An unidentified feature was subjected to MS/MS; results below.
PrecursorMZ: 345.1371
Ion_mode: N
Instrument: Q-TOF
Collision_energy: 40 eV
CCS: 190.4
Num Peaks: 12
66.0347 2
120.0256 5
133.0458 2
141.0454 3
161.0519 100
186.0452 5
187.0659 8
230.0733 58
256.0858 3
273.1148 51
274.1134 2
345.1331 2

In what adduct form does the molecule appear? [M-H]-. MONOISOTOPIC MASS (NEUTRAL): 346.1441. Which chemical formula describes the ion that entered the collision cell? C17H18FN4O3-. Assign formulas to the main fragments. 230.0733 C12H9FN3O-, 161.0519 C9H6FN2-. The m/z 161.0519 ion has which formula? C9H6FN2-. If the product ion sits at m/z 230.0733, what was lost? C5H9NO2. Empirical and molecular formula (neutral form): C17H19FN4O3. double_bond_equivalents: 10. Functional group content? amide, carbamate, benzene ring, piperazine, pyrazole, aryl fluoride. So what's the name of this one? ethyl 4-[5-(4-fluorophenyl)-1H-pyrazole-3-carbonyl]piperazine-1-carboxylate. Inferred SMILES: CCOC(=O)N1CCN(C(=O)c2cc(-c3ccc(F)cc3)[nH]n2)CC1.
